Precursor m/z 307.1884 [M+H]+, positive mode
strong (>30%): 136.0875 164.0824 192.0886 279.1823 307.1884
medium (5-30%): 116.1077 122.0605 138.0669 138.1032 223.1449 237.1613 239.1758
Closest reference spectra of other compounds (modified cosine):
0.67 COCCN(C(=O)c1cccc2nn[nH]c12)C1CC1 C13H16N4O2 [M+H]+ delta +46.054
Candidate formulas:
C16H25F3O2 (+1.5 ppm), C14H22N6O2 (+2.3 ppm), C9H22F4N6O (+6.5 ppm), C22H23F (+9.0 ppm), C9H20F2N10 (-9.5 ppm); 19 CHNOPSFCl formulas within 10 ppm
Molecular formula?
C14H22N6O2
Which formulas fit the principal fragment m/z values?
239.1758 C13H23N2O2+; 237.1613 C13H21N2O2+; 223.1449 C12H19N2O2+; 192.0886 C8H10N5O+; 122.0605 C7H8NO+; 116.1077 C6H14NO+
Structural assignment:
CC1=C(C(=O)NCC2CCCOC2)C(C)n2nnnc2N1C
Instrument:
Bruker timsTOF Pro 2
Energy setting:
20 eV
Collision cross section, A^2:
176.7
